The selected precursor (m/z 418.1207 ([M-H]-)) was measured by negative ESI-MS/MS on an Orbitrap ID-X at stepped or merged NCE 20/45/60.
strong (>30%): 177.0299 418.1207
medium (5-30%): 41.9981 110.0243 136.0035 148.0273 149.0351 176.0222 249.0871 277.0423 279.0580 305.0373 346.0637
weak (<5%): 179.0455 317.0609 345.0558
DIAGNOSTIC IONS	41.9981 = cyanate
FORMULA	C20H19F2N3O5
GROUPS	amide; lactam; phenol; benzene ring; pyridine; aryl fluoride
NAME	Dolutegravir
SMILES	CC1CCOC2Cn3cc(C(=O)NCc4ccc(F)cc4F)c(=O)c(O)c3C(=O)N12
